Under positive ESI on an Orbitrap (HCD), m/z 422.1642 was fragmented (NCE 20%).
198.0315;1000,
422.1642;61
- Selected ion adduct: [M+H]+
- what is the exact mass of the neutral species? 421.1568
- Molecular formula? C21H25ClFN3O3
- Write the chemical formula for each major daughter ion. 198.0315 C9H9ClNO2+
- Which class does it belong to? Benzenoids > Phenol ethers > Aminophenyl ethers
- Name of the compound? Mosapride
- SMILES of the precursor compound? CCOc1cc(N)c(Cl)cc1C(=O)NCC1CN(Cc2ccc(F)cc2)CCO1
